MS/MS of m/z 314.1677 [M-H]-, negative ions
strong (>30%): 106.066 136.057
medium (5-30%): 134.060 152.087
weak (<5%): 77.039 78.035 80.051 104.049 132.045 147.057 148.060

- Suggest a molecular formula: C18H22FN3O
- Which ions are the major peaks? 152.087 C9H11FN-, 136.057 C8H7FN-, 134.060 C8H8NO-, 106.066 C7H8N-, 104.049 C7H6N-, 78.035 C5H4N-, 77.039 C6H5-
- Detected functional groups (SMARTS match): amide, tertiary amine, benzene ring, aryl fluoride
- What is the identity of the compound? 3-cyclopropyl-N-({4-[(dimethylamino)methyl]-3-fluorophenyl}methyl)-1H-pyrrole-2-carboxamide
- What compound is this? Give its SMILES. CN(C)Cc1ccc(CNC(=O)c2[nH]ccc2C2CC2)cc1F
- Instrument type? Bruker timsTOF Pro 2
- Collision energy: 60 eV
- Collision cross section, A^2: 188.0
